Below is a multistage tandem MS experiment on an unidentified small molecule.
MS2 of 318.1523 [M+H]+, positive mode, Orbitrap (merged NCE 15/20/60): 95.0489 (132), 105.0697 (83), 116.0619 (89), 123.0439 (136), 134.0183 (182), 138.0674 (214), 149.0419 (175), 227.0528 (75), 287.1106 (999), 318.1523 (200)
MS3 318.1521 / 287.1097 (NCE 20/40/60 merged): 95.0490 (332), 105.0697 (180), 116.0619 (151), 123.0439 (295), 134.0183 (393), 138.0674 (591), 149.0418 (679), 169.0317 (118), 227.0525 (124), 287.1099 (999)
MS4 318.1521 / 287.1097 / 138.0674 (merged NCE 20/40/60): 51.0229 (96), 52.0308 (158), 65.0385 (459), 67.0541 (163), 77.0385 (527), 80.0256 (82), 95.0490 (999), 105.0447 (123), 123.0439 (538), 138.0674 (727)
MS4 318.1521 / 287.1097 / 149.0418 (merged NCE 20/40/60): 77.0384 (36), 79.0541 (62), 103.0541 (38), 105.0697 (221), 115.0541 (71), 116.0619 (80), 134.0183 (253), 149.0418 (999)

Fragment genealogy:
C18H24NO2S+, minus CH5N gives C17H19O2S+, minus C9H9S gives C8H10O2+
C18H24NO2S+, minus CH5N gives C17H19O2S+, minus C8H10O2 gives C9H9S+
1. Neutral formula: C18H23NO2S
2. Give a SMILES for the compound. CNC(C)Cc1ccccc1Sc1ccc(OC)c(OC)c1
3. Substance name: N-(2-{2-[(3,4-dimethoxyphenyl)sulfanyl]phenyl}-1-methylethyl)-N-methylamine
